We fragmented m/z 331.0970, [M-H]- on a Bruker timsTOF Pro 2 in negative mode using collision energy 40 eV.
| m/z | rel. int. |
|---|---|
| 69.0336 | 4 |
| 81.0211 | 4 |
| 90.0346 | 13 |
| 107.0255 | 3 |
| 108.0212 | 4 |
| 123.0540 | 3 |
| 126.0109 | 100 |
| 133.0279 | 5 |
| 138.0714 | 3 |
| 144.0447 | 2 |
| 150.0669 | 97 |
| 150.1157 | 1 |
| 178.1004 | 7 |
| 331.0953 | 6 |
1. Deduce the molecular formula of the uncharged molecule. C16H17ClN4O2
2. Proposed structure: Cn1cc(N2CC(C(=O)Nc3ccccc3Cl)CCC2=O)cn1
